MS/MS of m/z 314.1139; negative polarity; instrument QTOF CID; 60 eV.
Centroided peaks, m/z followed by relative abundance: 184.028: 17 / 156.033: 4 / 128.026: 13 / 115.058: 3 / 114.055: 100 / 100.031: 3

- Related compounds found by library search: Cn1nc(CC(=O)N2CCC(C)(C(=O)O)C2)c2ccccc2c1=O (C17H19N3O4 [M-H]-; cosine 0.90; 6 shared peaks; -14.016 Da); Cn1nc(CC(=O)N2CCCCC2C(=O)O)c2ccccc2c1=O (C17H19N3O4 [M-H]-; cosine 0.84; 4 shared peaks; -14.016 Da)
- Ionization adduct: [M-H]-
- Calc. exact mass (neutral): 315.1219
- Which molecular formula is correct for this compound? C16H17N3O4
- Elemental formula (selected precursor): C16H16N3O4-
- Determine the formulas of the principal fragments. 184.028 C10H4N2O2-, 156.033 C9H4N2O-, 114.055 C5H8NO2-
- Propose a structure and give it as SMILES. c1(CC(=O)N2CCCC2C(=O)O)nn(C)c(=O)c2ccccc12
